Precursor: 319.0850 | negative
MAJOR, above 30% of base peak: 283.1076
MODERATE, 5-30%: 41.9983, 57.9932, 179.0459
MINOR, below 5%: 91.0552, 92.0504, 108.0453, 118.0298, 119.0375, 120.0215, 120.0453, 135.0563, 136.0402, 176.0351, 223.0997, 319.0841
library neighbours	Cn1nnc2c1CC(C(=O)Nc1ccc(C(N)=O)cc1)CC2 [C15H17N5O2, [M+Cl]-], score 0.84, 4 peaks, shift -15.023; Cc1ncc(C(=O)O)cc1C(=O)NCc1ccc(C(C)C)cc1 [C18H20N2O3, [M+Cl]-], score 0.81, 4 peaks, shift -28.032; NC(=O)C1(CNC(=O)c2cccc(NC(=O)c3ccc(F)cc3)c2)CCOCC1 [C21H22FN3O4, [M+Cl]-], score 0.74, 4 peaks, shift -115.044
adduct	[M+Cl]-
formula	C16H16N2O3
precursor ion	C16H16ClN2O3-
class	Benzene and substituted derivatives / Benzoic acids and derivatives
groups	amide, benzene ring
smiles	c1(CCNC(=O)c2cccc(C(=O)NO)c2)ccccc1
instrument	Orbitrap ID-X, MSn scans merged into one pseudo-MS2
collision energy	NCE 15/20/40/60 merged
